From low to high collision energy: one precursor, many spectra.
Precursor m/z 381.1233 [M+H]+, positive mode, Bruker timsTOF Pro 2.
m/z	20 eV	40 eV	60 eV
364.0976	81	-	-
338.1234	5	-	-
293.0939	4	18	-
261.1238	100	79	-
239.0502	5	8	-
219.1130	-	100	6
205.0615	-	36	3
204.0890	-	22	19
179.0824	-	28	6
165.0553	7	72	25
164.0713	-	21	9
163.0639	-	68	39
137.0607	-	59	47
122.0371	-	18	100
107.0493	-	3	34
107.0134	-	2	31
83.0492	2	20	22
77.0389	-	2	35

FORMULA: C16H20N4O5S
SMILES: c1(SC(C(=O)NC(N)=O)C(C)C)nnc(-c2cc(OC)cc(OC)c2)o1
